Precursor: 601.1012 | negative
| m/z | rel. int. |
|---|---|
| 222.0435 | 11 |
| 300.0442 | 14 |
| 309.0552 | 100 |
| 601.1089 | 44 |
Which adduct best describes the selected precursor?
[2M-H]-
Determine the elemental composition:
C13H16ClNO3S
Instrument:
Bruker timsTOF Pro 2
Collision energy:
20/40 eV combined
Collision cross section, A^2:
234.2
